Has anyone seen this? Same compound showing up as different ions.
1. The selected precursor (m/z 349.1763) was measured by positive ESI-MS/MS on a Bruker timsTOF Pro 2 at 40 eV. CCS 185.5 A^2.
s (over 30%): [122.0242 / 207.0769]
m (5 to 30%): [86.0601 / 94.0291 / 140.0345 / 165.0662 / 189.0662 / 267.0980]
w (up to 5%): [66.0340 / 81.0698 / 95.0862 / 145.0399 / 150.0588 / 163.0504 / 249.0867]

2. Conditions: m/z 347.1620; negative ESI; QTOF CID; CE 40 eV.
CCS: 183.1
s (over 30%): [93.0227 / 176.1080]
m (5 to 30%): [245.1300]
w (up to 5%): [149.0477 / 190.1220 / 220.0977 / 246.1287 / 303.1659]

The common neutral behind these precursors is 348.1690 from 349.1763 as [M+H]+, 348.1693 from 347.1620 as [M-H]-.
- Write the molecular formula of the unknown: C18H24N2O5
- Note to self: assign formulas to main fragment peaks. from the [M+H]+ precursor, 207.0769 C10H11N2O3+, 189.0662 C10H9N2O2+, 165.0662 C8H9N2O2+, 122.0242 C6H4NO2+, 94.0291 C5H4NO+
- SMILES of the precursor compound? O1CCN(C(=O)c2ccnc(OC3CCCCC3)c2)C(CC(=O)O)C1
- Which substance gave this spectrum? 2-{4-[2-(cyclohexyloxy)pyridine-4-carbonyl]morpholin-3-yl}acetic acid
